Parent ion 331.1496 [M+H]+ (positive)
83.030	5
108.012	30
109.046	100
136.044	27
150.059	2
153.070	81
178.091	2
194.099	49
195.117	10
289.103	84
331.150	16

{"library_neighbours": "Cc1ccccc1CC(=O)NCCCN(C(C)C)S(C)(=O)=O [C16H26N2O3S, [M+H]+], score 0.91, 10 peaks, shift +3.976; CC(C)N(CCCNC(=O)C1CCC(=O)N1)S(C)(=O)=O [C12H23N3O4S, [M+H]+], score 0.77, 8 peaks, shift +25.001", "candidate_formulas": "C15H23FN2O3S (+3.0 ppm), C12H27FN2O3S2 (-7.2 ppm), C10H26N4O4S2 (+8.4 ppm), C14H22F4O4 (-9.4 ppm); 56 CHNOPSFCl formulas within 10 ppm", "formula": "C15H23FN2O3S", "smiles": "CC(C)N(CCCNC(=O)Cc1ccc(F)cc1)S(C)(=O)=O", "instrument": "Bruker timsTOF Pro 2", "collision_energy": "stepped 20/40/60 eV", "ccs": "173.9"}
